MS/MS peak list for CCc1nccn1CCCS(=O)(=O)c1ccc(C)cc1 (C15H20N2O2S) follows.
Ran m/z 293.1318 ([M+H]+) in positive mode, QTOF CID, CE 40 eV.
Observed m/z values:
91.0553 : 100; 95.0613 : 13; 96.0691 : 5; 105.0710 : 2; 109.0769 : 25; 110.0845 : 9; 119.0611 : 3; 123.0924 : 8; 137.1081 : 10; 139.0218 : 16; 155.0168 : 38; 197.0636 : 14
